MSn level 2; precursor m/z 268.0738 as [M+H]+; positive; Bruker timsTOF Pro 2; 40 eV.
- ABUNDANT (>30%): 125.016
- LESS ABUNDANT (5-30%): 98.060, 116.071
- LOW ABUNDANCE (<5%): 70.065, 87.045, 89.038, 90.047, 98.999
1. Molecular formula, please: C13H14ClNO3
2. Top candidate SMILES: O=C(O)C1CCN(C(=O)Cc2cccc(Cl)c2)C1
